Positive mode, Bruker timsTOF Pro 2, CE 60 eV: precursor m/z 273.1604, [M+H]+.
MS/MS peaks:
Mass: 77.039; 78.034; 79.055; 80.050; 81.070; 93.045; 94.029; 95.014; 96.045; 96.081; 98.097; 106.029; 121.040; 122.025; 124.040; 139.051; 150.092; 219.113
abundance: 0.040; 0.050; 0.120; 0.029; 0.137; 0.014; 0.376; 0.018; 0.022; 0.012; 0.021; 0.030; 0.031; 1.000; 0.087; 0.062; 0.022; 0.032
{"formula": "C16H20N2O2", "smiles": "O=C(c1ccc(OCC2CC2)nc1)N1CC2CCC1C2"}
